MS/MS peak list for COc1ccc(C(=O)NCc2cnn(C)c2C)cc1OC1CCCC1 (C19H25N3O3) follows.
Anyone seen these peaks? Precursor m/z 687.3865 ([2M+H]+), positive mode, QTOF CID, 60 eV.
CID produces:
**+++ > 30 %** 97.0755 [C5H9N2+], 109.0765 [C6H9N2+]
**++ 5–30 %** 151.0383 [C8H7O3+]
**+ ≤ 5 %** 97.0397, 151.0416
CCS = 271.1
